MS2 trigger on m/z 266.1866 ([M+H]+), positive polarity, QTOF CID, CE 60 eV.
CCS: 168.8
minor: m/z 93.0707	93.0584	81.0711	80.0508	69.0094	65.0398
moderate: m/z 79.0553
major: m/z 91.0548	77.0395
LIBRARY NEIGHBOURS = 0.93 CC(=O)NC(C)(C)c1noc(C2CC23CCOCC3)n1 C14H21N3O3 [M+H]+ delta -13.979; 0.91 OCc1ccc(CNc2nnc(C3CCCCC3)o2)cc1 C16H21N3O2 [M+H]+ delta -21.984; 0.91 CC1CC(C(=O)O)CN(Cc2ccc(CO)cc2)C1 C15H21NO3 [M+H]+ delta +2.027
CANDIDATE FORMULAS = C14H23N3O2 (+1.1 ppm), C12H28NO3P (-5.1 ppm), C7H20FN9O (+6.9 ppm); 7 CHNOPSFCl formulas within 10 ppm
FORMULA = C14H23N3O2
SMILES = C(C)OC1CC2(CCN(c3nc(C(C)C)no3)C2)C1
